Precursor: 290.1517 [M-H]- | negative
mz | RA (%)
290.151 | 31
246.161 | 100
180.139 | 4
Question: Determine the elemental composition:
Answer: C15H21N3O3
Question: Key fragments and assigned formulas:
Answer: 246.161 C14H20N3O-; 180.139 C11H18NO-
Question: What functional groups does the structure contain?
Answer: carboxylic acid, amide, pyrrolidine, pyrazole
Question: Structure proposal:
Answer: O=C(O)c1cnn(CC(=O)N2CC3CCCCCC3C2)c1
Question: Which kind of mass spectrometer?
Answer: Bruker timsTOF Pro 2
Question: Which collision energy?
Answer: 20 eV
Question: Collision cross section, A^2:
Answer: 173.3
